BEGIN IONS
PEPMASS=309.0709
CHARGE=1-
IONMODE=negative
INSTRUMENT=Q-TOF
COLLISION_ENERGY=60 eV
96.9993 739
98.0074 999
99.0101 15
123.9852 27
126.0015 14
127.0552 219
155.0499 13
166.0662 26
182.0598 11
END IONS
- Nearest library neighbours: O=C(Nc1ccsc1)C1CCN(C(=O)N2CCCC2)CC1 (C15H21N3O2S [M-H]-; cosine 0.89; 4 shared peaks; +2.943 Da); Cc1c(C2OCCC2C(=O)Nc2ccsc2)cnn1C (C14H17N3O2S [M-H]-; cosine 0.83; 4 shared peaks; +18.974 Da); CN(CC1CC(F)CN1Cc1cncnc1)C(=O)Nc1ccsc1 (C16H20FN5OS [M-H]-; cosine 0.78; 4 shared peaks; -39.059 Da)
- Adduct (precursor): [M-H]-
- Neutral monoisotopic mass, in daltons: 310.0776
- Formula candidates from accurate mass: C17H14N2O2S (+1.9 ppm), C6H14ClF3N6O3 (+4.4 ppm), C12H15ClN6S (+4.6 ppm), C9H11ClN10O (-7.8 ppm), C14H18N2O2S2 (-9.0 ppm); 67 CHNOPSFCl formulas within 10 ppm
- Formula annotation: C17H14N2O2S
- What's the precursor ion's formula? C17H13N2O2S-
- Top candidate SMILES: O=C(CNC(=O)c1ccc2ccccc2c1)Nc1ccsc1
